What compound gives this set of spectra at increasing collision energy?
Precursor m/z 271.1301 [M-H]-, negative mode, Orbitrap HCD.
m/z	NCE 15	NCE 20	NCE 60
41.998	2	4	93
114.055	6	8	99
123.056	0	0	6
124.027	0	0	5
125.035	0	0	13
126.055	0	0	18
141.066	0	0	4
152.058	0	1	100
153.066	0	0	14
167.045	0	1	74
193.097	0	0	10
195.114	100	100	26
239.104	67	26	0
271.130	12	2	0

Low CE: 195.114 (C10H15N2O2-) most intense. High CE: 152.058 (C7H8N2O2-) most intense.
FORMULA	C12H20N2O5
SMILES	O=C(NC(C(=O)N1CCCC1C(=O)O)C(C)C)OC
